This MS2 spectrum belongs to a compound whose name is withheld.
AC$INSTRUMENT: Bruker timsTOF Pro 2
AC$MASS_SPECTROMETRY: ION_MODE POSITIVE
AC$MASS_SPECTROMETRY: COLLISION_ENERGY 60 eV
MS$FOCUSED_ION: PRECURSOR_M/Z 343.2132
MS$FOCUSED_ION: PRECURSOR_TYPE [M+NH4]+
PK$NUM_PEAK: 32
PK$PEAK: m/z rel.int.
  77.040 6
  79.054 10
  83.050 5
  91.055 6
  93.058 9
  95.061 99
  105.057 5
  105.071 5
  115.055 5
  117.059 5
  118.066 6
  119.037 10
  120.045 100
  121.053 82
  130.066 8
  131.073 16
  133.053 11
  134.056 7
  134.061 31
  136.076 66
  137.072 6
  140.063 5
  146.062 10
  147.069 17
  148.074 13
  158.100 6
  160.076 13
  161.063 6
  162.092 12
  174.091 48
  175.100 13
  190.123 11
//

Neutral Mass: 325.1790
Formula: C19H23N3O2
Groups: amide, methoxy, tertiary amine, benzene ring, pyridine
Smiles: COc1cncc(CN2CCc3c(cccc3NC(C)=O)C2)c1C
